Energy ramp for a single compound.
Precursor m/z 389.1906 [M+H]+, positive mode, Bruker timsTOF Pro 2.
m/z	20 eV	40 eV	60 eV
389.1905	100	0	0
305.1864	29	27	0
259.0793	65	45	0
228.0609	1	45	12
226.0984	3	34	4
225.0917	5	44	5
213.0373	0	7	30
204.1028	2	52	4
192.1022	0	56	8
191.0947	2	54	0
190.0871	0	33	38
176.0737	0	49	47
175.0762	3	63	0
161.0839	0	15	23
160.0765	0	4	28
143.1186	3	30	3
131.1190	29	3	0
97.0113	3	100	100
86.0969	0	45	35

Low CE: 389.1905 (C21H29N2O3S+) most intense. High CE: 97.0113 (C5H5S+) most intense.
Question: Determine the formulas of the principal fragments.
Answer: 305.1864 C17H25N2O3+; 259.0793 C15H15O2S+; 228.0609 C14H12OS+; 213.0373 C13H9OS+; 204.1028 C12H14NO2+; 192.1022 C11H14NO2+; 191.0947 C11H13NO2+; 190.0871 C11H12NO2+
Question: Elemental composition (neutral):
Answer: C21H28N2O3S
Question: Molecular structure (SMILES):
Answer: COc1cc2c(cc1OC)C(c1cccs1)N(CC(=O)NCC(C)C)CC2
